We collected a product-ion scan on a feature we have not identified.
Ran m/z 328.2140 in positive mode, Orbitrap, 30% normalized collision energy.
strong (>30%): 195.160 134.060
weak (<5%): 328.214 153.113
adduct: [M+H]+
fragments: 195.160 C10H19N4+, 153.113 C7H13N4+, 134.060 C8H8NO+
formula: C18H25N5O
rdbe: 9
name: N-methyl-2-{3-[4-(propan-2-yl)-4H-1,2,4-triazol-3-yl]piperidine-1-carbonyl}aniline
smiles: CNc1ccccc1C(=O)N1CCCC(c2nncn2C(C)C)C1
